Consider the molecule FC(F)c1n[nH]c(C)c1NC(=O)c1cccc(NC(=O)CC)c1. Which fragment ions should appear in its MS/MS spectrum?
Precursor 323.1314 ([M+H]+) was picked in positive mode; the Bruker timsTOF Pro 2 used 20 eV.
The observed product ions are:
283.123 : 43 | 283.117 : 13 | 227.094 : 83 | 176.070 : 16 | 149.072 : 8 | 137.108 : 100
